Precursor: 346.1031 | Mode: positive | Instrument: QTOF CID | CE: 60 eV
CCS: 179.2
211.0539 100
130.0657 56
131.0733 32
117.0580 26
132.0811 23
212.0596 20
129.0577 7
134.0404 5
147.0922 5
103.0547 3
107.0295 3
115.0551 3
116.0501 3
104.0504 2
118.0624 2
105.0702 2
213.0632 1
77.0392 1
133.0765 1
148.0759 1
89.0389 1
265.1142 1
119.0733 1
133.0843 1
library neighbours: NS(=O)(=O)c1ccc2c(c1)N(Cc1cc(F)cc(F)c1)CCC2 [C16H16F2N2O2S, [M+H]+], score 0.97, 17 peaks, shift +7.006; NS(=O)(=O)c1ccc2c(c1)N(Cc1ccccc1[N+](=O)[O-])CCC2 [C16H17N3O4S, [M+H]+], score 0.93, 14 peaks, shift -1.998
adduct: [M+H]+
formula: C17H16FN3O2S
groups: aniline nitrogen, nitrile, sulfonamide, benzene ring, aryl fluoride
name: 1-[(4-cyano-2-fluorophenyl)methyl]-1,2,3,4-tetrahydroquinoline-7-sulfonamide
smiles: N#Cc1ccc(CN2CCCc3ccc(S(N)(=O)=O)cc32)c(F)c1
